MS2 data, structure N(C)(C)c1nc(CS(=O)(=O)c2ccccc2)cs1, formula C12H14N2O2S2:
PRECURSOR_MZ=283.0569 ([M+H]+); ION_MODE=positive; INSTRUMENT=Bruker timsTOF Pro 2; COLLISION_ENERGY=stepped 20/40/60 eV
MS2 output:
70.9950 (62);
71.0603 (90);
97.0761 (137);
100.0216 (23) C4H6NS+;
114.0371 (27);
127.0328 (37) C5H7N2S+;
141.0485 (1000) C6H9N2S+;
143.0484 (72);
283.0571 (188) C12H15N2O2S2+
